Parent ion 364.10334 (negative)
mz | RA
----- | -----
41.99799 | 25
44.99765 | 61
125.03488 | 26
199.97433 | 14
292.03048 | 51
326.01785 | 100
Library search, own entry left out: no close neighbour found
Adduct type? [M+Cl]-
What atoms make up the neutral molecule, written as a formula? C18H17F2N3O
Anything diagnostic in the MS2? 41.99799 = cyanate
Suggested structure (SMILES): CC(C)n1nc(CNC(=O)c2ccc(F)c(F)c2)c2ccccc21
Name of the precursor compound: 3,4-DIFLUORO-N-{[1-(PROPAN-2-YL)-1H-INDAZOL-3-YL]METHYL}BENZAMIDE
Instrument: Orbitrap ID-X
Energy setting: merged NCE 15/20/60
